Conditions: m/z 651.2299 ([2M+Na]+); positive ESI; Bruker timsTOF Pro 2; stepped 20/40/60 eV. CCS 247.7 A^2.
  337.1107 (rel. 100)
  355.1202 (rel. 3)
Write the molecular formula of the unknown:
C16H18N4OS
